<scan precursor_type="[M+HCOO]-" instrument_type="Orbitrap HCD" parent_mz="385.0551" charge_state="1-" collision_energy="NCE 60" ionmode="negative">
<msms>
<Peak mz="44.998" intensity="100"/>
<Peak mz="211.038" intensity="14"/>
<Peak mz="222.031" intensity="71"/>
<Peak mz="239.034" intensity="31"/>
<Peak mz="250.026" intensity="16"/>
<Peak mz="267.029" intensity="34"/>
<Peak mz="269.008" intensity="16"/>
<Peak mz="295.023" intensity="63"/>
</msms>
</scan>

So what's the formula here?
C18H12O7
Precursor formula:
C19H13O9-
Assigned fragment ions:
295.023 C16H7O6-, 267.029 C15H7O5-, 239.034 C14H7O4-, 222.031 C14H6O3-, 44.998 CHO2-
Compound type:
1-benzopyrans
Assigned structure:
COc1c2c(cc3oc4cccc(O)c4c(=O)c13)OC1OC=CC21O
Substance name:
Austocystin I
